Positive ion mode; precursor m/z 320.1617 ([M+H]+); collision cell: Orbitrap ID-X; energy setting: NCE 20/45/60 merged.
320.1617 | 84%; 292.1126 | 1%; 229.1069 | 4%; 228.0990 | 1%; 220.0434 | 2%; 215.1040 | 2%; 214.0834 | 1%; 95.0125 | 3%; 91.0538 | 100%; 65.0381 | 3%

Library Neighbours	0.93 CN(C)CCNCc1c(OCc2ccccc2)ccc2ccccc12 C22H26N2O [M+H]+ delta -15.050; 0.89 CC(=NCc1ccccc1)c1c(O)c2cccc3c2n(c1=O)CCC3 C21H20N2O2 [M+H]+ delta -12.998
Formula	C17H17N7
Diagnostic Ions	91.0538 = benzyl/tropylium
Groups	benzene ring; imidazole; pyrazole; pyrimidine
Smiles	Cc1cc(C)n(-c2nc3c(N)ncnc3n2Cc2ccccc2)n1
